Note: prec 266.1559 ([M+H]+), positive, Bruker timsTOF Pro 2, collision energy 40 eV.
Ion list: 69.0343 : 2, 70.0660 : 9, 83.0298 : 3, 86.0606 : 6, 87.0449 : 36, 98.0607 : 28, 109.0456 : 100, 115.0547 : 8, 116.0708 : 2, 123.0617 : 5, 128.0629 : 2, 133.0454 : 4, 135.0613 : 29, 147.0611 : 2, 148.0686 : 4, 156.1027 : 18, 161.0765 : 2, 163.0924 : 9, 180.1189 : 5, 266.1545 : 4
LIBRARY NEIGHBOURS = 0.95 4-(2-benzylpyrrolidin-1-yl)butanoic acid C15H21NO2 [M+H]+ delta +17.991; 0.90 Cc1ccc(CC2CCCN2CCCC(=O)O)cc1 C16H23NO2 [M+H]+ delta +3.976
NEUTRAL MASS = 265.1478
FORMULA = C15H20FNO2
DIAGNOSTIC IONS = 109.0456 = fluorobenzyl, 70.0660 = pyrrolinium (proline/pyrrolidine immonium)
SMILES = O=C(O)CCCN1CCCC1Cc1cccc(F)c1
